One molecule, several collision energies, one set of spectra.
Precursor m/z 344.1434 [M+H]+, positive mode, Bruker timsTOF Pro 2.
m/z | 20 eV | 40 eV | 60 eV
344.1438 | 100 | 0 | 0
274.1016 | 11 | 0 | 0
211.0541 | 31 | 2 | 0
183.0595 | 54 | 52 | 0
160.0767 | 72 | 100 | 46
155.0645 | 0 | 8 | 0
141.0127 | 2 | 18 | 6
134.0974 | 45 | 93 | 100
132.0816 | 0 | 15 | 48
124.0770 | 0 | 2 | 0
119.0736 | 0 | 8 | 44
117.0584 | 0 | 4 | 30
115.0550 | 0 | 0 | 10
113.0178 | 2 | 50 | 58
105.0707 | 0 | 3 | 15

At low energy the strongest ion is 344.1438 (C18H22N3O2S+), but at high energy 134.0974 (C9H12N+) outgrows it.
- Which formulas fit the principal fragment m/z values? 274.1016 C14H16N3OS+; 183.0595 C8H11N2OS+; 160.0767 C10H10NO+; 141.0127 C5H5N2OS+; 134.0974 C9H12N+; 132.0816 C9H10N+; 119.0736 C8H9N+; 117.0584 C8H7N+
- Anyone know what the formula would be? C18H21N3O2S
- Proposed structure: Cc1cccc2c1N(C(=O)Cc1csc(NC(=O)C(C)C)n1)CC2
